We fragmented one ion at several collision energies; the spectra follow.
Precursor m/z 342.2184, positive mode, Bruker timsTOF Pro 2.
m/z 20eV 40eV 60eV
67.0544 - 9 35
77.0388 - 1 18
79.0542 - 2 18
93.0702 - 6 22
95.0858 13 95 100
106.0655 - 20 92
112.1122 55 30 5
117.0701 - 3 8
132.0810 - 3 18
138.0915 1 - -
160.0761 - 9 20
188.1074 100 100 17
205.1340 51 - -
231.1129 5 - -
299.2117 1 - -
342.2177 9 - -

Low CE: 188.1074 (C12H14NO+) most intense. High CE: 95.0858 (C7H11+) most intense.
What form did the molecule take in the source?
[M+H]+
Which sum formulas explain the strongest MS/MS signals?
205.1340 C12H17N2O+, 188.1074 C12H14NO+, 160.0761 C10H10NO+, 132.0810 C9H10N+, 112.1122 C7H14N+, 106.0655 C7H8N+, 95.0858 C7H11+, 93.0702 C7H9+
Q: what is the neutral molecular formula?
C20H27N3O2
What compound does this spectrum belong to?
N-{3-[({[(cyclohex-3-en-1-yl)methyl]carbamoyl}amino)methyl]phenyl}cyclobutanecarboxamide
Proposed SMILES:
O=C(NCc1cccc(NC(=O)C2CCC2)c1)NCC1CC=CCC1
